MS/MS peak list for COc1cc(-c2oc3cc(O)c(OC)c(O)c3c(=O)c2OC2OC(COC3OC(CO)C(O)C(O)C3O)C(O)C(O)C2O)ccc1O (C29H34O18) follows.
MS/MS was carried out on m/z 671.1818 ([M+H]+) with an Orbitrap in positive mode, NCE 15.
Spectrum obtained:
- 85.0280 | 4;
- 127.0386 | 3;
- 145.0492 | 9;
- 163.0598 | 3;
- 347.0763 | 100
